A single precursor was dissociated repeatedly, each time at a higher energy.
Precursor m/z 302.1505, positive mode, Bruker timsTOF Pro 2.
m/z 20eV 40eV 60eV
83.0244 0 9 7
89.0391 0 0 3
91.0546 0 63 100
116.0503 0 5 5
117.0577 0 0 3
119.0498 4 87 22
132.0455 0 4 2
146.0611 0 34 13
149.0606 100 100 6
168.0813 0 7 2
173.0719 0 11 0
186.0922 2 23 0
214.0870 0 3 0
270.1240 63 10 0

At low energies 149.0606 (C9H9O2+) dominates the spectrum; 91.0546 (C7H7+) does so at high energies.
- Determine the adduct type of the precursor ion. [M+H]+
- What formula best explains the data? C16H19N3O3
- Molecular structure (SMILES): COCc1ccccc1C(=O)N1CCC(c2nc(C)no2)C1
